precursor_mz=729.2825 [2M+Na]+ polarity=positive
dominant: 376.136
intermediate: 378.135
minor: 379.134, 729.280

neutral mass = 353.1461
formula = C18H24FNO3S
instrument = Bruker timsTOF Pro 2
collision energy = stepped 20/40/60 eV
ccs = 257.8
